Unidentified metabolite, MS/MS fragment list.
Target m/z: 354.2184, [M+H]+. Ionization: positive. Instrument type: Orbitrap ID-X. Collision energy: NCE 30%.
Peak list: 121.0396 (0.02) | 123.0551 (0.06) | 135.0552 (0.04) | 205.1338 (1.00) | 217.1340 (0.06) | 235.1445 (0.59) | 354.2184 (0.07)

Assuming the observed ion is [M+H]+, M is 354.2184 - 1.0073 = 353.2111 Da.
Accurate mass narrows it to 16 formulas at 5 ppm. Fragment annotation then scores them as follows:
C18H28FN3O3 -1.0 ppm, 100%
C21H27N3O2 +2.3 ppm, 100%
C11H25F2N9O2 +3.4 ppm, 93%
C16H28ClN7 +4.7 ppm, 93%
C13H32ClN7S -4.9 ppm, 93%
Candidate C21H27N3O2 preferred (+2.3 ppm, RDBE 10); candidates such as C18H28FN3O3 achieve the same coverage only with more heteroatom kinds.
Annotated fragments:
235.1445 C13H19N2O2+, loss of C8H9N
217.1340 C13H17N2O+, loss of C8H11NO
205.1338 C12H17N2O+, loss of C9H11NO
135.0552 C7H7N2O+, loss of C14H21NO
123.0551 C6H7N2O+, loss of C15H21NO
The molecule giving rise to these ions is CCC(CC)(CO)CNc1ncccc1C(=O)N1CCc2ccccc21 (C21H27N3O2).
